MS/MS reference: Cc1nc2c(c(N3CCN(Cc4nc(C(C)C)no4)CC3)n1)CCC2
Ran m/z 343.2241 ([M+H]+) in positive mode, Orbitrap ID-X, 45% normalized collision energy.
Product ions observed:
82.0650: 16 <C5H8N+>; 150.1024: 20 <C8H12N3+>; 161.1071: 8 <C10H13N2+>; 163.0867: 6 <C9H11N2O+>; 174.1027: 5 <C10H12N3+>; 176.1182: 100 <C10H14N3+>; 188.1184: 3 <C11H14N3+>; 202.1338: 39 <C12H16N3+>; 231.1605: 49 <C13H19N4+>; 301.1773: 21 <C15H21N6O+>; 343.2237: 15 <C18H27N6O+>
